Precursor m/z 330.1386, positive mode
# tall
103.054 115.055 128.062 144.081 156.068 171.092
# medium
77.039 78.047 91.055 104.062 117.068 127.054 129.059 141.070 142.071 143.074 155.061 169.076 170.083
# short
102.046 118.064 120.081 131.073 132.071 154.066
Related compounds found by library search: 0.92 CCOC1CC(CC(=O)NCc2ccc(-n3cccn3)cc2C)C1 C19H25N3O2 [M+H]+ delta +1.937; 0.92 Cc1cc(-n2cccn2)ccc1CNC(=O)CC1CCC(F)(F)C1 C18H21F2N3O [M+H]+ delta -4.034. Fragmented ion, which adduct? [M+H]+. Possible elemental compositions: C8H21ClFN9S (0.0 ppm), C16H19N5OS (+0.9 ppm), C12H24FNO6S (+1.5 ppm), C11H14F3N9 (-3.4 ppm), C11H19F4N5S (+4.8 ppm); 43 CHNOPSFCl formulas within 10 ppm. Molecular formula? C16H19N5OS. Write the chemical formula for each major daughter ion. 171.092 C11H11N2+, 156.068 C10H8N2+, 104.062 C8H8+, 103.054 C8H7+, 91.055 C7H7+. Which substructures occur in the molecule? methoxy, benzene ring, pyrazole. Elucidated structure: COCCc1nsc(NCc2ccc(-n3cccn3)cc2C)n1. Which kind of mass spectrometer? Bruker timsTOF Pro 2. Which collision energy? 60 eV. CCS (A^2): 180.3.
